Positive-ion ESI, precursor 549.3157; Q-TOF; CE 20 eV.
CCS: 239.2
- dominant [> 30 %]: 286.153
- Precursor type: [2M+Na]+
- Anyone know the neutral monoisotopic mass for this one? 263.1634
- Chemical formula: C14H21N3O2
